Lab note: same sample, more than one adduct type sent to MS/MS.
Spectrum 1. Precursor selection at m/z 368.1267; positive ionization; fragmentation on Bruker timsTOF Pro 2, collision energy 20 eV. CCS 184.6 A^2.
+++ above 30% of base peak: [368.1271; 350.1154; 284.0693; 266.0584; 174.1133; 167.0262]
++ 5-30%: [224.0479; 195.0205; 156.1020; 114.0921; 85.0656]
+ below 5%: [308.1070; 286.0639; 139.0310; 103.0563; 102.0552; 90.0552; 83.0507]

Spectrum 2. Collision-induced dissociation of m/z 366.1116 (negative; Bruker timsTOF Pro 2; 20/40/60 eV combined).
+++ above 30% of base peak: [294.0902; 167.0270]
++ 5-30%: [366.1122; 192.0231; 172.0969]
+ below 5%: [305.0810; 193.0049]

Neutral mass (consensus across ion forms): 367.1194 from 368.1267 as [M+H]+, 367.1189 from 366.1116 as [M-H]-
Suggest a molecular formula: C18H22ClNO5. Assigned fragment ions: from the [M-H]- precursor, 294.0902 C15H17ClNO3-, 192.0231 C10H7ClNO-, 172.0969 C8H14NO3-, 167.0270 C9H8ClO-. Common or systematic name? 3-[1-(6-chloro-3,4-dihydro-2H-1-benzopyran-3-yl)-N-(oxan-4-yl)formamido]propanoic acid. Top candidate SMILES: O=C(O)CCN(C(=O)C1COc2ccc(Cl)cc2C1)C1CCOCC1.
